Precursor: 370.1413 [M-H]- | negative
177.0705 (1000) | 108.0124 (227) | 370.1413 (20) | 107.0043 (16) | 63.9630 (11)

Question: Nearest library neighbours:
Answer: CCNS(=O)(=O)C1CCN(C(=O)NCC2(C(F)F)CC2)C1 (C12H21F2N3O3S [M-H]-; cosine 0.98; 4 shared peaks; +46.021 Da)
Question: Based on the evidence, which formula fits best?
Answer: C14H24F3N3O3S
Question: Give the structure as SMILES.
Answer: CCNS(=O)(=O)C1CCN(C(=O)NCC2(C(F)(F)F)CCCC2)C1
Question: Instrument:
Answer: Bruker timsTOF Pro 2
Question: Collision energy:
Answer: 20/40/60 eV combined
Question: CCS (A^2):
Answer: 187.0
